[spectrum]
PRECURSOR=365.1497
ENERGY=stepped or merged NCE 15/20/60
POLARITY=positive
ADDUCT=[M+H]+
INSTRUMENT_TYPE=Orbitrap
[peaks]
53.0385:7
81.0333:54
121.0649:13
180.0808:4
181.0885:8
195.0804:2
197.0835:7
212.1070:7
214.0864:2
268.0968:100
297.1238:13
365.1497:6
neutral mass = 364.1423
precursor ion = C21H21N2O4+
fragments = 297.1238 C17H17N2O3+; 268.0968 C16H14NO3+; 212.1070 C14H14NO+; 197.0835 C13H11NO+; 181.0885 C13H11N+; 121.0649 C8H9O+; 81.0333 C5H5O+; 53.0385 C4H5+
diagnostic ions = 121.0649 = methoxybenzyl
formula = C21H20N2O4
rdbe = 13
groups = amide; methoxy; benzene ring; furan
smiles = COc1ccc(CC(=O)Nc2cccc(C(=O)NCc3ccco3)c2)cc1
